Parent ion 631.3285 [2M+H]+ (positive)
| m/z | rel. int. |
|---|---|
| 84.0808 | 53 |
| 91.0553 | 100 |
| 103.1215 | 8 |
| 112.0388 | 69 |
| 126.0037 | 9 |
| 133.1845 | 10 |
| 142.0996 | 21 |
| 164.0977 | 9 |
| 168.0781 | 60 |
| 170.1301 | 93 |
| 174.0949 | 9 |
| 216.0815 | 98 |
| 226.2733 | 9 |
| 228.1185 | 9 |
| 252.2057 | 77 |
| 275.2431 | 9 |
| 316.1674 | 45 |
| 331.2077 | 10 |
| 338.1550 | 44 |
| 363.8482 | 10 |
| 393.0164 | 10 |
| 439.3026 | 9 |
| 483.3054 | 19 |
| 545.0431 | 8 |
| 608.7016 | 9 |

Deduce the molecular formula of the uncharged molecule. C14H25N3O3S. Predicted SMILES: CC(CS(=O)(=O)N1CCCC(N2CCNC2=O)C1)C1CC1. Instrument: Bruker timsTOF Pro 2. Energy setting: 60 eV. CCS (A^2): 253.9.
